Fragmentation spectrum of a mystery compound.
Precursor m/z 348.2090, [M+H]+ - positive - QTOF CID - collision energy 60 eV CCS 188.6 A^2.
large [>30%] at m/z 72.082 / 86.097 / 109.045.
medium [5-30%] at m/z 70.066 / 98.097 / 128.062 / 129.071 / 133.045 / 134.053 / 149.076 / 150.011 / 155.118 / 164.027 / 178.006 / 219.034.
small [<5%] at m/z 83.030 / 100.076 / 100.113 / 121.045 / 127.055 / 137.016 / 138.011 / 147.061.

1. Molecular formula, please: C19H26FN3O2
2. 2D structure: CCCN1CCCN(C(=O)NC2CC(c3ccccc3F)C2)CC1=O
